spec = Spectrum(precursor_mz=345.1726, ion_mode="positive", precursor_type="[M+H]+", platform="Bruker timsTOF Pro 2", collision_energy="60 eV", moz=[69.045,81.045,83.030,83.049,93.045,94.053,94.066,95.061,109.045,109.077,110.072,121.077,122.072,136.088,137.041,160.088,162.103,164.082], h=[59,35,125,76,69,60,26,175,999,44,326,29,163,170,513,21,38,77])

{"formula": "C18H21FN4O2", "name": "3-fluoro-2-methyl-N-[(3S,4S)-3-[(2-methylpyrimidin-4-yl)amino]oxan-4-yl]benzamide", "smiles": "c1cc(NC2COCCC2NC(=O)c2cccc(F)c2C)nc(C)n1"}
